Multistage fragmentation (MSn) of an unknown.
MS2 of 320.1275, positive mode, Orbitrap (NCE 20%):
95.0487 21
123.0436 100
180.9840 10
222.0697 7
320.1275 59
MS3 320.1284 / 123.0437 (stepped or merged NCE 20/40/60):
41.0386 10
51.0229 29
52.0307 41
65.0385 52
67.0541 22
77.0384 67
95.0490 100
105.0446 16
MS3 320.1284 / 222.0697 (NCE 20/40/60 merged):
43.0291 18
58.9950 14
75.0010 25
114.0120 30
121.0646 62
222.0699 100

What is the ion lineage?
C20H18NO3+, minus C13H11NO gives C7H7O2+
1. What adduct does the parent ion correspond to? [M+H]+
2. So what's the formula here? C20H17NO3
3. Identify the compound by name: N-[4-(2-methoxyphenoxy)phenyl]benzamide
4. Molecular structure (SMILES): COc1ccccc1Oc1ccc(NC(=O)c2ccccc2)cc1
